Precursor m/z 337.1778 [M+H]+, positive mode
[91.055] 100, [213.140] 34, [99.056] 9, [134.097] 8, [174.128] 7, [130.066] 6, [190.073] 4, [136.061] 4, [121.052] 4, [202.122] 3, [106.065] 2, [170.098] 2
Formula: C18H20N6O
Fragments: 174.128 C12H16N+, 134.097 C9H12N+, 91.055 C7H7+
Diagnostic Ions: 91.055 = benzyl/tropylium
Smiles: Nc1ccnc(-c2noc(C3CCCN(Cc4ccccc4)C3)n2)n1
Instrument: Bruker timsTOF Pro 2
Collision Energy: 40 eV
Ccs: 179.3
